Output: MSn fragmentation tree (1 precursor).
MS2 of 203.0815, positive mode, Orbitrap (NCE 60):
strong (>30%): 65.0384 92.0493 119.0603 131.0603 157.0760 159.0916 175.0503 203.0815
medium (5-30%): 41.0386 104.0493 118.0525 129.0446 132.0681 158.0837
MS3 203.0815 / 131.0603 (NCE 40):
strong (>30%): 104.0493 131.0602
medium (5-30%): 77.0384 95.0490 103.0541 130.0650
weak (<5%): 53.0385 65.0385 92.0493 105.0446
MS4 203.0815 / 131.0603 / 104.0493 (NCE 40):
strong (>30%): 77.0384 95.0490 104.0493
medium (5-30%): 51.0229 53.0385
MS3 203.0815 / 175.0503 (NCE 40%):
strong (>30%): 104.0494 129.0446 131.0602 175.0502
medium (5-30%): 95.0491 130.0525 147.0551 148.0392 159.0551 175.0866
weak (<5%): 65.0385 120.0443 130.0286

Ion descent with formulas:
C11H11N2O2+, minus C3H4O2 gives C8H7N2+, minus CHN gives C7H6N+
C11H11N2O2+, minus C2H4 gives C9H7N2O2+
Adduct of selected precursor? [M+H]+
Which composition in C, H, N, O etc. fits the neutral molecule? C11H10N2O2
Canonical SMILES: n12c(nc3ccc(C(=O)O)cc31)CCC2
